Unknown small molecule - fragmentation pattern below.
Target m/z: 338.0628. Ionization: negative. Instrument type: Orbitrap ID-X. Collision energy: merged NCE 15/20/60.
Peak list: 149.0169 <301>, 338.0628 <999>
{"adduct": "[M+Cl]-", "neutral_mass": "303.0929", "formula": "C16H17NO3S", "smiles": "c1cc(C(O)CNC(=O)Cc2ccsc2)cc2c1OCC2"}
